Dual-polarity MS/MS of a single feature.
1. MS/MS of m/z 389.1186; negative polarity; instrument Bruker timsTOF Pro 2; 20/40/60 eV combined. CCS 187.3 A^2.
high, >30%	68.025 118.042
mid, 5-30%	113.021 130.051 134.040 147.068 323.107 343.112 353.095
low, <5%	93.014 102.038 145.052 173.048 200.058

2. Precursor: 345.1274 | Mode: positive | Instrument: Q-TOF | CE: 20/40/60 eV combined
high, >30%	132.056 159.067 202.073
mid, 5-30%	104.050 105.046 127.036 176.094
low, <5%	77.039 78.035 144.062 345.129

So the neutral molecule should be 344.1204 from 389.1186 as [M+HCOO]-; 344.1201 from 345.1274 as [M+H]+.
- Formula: C16H14F2N6O
- Determine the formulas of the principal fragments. from the [M+H]+ precursor, 202.073 C9H8N5O+; 176.094 C8H10N5+; 132.056 C7H6N3+; 127.036 C7H5F2+; 104.050 C7H6N+
- Propose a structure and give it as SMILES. O=C(NCc1cc(F)ccc1F)NCc1cccnc1-n1cncn1
